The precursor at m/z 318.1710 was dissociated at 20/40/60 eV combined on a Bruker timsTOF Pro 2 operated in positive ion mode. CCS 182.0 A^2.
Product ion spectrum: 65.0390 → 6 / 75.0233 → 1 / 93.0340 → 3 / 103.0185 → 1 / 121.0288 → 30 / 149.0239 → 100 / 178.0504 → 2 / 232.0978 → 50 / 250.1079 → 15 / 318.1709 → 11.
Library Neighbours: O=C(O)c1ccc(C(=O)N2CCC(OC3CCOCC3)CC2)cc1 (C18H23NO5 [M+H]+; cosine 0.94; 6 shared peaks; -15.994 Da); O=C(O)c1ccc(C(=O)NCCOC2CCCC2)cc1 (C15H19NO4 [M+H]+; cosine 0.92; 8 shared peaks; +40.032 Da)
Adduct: [M+H]+
Neutral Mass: 317.1627
Formula: C18H23NO4
Precursor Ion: C18H24NO4+
Fragments: 232.0978 C13H14NO3+, 149.0239 C8H5O3+, 121.0288 C7H5O2+
Groups: carboxylic acid; amide; benzene ring; piperidine
Smiles: O=C(O)c1cccc(C(=O)N2CCC(OC3CCCC3)CC2)c1
